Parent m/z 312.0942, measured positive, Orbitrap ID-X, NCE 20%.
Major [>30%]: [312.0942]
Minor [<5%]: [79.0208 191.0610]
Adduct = [M+H]+
Formula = C17H11F2N3O
Smiles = O=C(Nc1cnc(-c2ccc(F)cc2)nc1)c1ccc(F)cc1
Name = 4-fluoro-N-[2-(4-fluorophenyl)pyrimidin-5-yl]benzamide
